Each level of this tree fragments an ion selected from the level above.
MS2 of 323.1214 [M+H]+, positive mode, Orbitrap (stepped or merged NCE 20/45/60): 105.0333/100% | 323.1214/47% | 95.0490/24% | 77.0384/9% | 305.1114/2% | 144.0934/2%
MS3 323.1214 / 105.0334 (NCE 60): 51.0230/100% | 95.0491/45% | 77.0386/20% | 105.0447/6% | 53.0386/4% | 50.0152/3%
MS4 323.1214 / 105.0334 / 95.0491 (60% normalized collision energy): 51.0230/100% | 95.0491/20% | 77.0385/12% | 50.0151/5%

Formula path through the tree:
C19H19N2OS+, minus C12H14N2S gives C7H5O+
Formula	C19H18N2OS
Name	INH6
Smiles	Cc1cc(C)c(-c2csc(NC(=O)c3ccccc3)n2)c(C)c1
